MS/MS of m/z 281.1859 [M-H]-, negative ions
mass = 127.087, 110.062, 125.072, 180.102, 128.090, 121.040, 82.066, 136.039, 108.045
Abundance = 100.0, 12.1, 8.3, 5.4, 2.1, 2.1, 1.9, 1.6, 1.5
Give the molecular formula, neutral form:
C15H26N2O3
SMILES:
CCCC(=O)N1CCCCC1C(=O)NC1CC(C)(O)C1
Instrument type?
Bruker timsTOF Pro 2
CE:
60 eV
Collision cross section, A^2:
170.3
